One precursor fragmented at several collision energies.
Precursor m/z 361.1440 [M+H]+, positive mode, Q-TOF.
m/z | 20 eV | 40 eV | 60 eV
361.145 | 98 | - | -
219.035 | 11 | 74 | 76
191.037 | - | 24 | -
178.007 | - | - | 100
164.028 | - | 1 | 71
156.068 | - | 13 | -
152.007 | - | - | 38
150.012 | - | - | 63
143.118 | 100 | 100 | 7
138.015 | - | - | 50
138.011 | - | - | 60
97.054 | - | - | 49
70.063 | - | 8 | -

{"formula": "C18H21ClN4O2", "smiles": "Cc1[nH]c(-c2cccc(Cl)c2)nc1C(=O)N1CC2OCCN(C)C2C1", "name": "4-[(4aS,7aR)-4-methyl-octahydropyrrolo[3,4-b][1,4]oxazine-6-carbonyl]-2-(3-chlorophenyl)-5-methyl-1H-imidazole"}
